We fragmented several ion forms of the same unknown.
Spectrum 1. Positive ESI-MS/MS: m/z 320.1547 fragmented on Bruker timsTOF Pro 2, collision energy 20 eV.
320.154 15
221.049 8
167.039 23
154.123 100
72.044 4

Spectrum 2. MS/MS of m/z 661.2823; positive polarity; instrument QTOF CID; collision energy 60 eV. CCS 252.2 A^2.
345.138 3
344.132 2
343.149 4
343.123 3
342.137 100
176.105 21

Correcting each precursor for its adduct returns 319.1474 from 320.1547 as [M+H]+; 319.1465 from 661.2823 as [2M+Na]+.
formula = C15H21N5OS
fragments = from the [2M+Na]+ precursor, 342.137 C15H21N5NaOS+, 176.105 C9H15NNaO+
smiles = Cn1ncc2c(SCCC(=O)NC3CCCCC3)ncnc21
